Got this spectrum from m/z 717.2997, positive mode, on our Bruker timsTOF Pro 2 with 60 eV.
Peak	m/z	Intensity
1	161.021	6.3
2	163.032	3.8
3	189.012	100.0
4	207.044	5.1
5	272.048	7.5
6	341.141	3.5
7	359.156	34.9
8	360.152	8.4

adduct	[2M+H]+
neutral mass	358.1463
formula	C18H22N4O2S
precursor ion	C36H45N8O4S2+
smiles	CC(C)(C)C1NC(=O)CCC1NC(=O)c1cnc(-c2ccccn2)s1
